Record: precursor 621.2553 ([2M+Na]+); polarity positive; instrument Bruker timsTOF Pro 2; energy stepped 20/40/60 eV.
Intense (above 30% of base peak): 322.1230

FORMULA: C15H19F2NO3
RDBE: 6
